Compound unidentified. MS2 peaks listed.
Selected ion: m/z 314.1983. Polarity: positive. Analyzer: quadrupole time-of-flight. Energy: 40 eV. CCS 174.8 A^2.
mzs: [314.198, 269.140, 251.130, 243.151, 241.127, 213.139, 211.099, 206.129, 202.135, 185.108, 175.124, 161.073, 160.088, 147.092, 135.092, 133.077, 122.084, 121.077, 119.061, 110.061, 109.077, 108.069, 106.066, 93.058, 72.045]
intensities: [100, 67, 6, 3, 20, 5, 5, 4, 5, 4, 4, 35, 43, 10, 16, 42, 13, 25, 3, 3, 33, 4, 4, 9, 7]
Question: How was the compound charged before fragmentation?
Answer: [M+H]+
Question: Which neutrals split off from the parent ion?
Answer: C2H7N (dimethylamine or ethylamine) to 269.140
Question: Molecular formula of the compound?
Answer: C17H23N5O
Question: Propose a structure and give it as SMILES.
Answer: c1c(N2CCCC(c3n[nH]cc3C(=O)N(C)C)C2)ccnc1C
